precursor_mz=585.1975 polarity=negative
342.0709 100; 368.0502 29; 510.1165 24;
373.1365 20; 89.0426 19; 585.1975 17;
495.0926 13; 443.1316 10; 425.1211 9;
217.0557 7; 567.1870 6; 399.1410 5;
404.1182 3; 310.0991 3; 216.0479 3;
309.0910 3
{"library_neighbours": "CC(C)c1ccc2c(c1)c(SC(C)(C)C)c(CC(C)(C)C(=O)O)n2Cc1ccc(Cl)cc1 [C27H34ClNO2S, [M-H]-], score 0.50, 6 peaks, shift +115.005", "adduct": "[M-H]-", "neutral_mass": "586.2057", "candidate_formulas": "C34H35ClN2O3S (-1.6 ppm), C27H46Cl2FO2PS2 (+1.7 ppm), C22H41ClF2O11S (+3.7 ppm); 354 CHNOPSFCl formulas within 5 ppm", "formula": "C34H35ClN2O3S", "class": "Quinolines and derivatives", "groups": "carboxylic acid; thioether; benzene ring; pyridine; indole; aryl chloride", "smiles": "CC(C)(C)Sc1c(CC(C)(C)C(=O)O)n(Cc2ccc(Cl)cc2)c2ccc(OCc3ccc4ccccc4n3)cc12", "name": "Quiflapon", "instrument": "Orbitrap ID-X", "collision_energy": "NCE 30%"}
